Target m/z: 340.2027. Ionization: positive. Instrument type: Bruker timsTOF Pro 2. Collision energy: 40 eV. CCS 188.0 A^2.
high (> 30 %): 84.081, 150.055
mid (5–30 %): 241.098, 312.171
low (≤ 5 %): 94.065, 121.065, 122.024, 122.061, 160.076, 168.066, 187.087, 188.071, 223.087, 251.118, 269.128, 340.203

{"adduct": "[M+H]+", "neutral_mass": "339.1947", "formula": "C20H25N3O2", "smiles": "C1CC(c2nc(C(=O)Nc3cccc(CCN4CCCC4)c3)co2)C1"}
